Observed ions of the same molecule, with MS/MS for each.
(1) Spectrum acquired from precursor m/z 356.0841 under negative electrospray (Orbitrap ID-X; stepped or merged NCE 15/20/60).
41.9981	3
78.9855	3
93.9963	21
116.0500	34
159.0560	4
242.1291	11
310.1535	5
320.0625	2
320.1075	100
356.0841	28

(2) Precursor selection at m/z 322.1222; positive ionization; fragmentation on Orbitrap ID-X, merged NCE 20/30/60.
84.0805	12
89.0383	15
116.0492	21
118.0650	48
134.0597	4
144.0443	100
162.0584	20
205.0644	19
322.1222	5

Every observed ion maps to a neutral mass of 321.1147 from 356.0841 as [M+Cl]-, 321.1149 from 322.1222 as [M+H]+.
Chemical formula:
C15H19N3O3S
Assign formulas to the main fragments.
from the [M+H]+ precursor, 205.0644 C7H13N2O3S+, 162.0584 C6H12NO2S+, 144.0443 C9H6NO+, 118.0650 C8H8N+, 116.0492 C8H6N+
Candidate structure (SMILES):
C1CCN(S(C)(=O)=O)CC1NC(=O)c1cc2ccccc2[nH]1
